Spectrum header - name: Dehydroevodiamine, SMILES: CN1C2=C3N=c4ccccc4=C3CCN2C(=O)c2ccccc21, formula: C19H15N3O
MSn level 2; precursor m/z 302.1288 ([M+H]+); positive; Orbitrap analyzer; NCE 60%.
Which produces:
**SMALL [up to 5%]** 258.1020, 272.0817
**MEDIUM [5 to 30%]** 287.1053, 302.1288
**LARGE [over 30%]** 286.0974
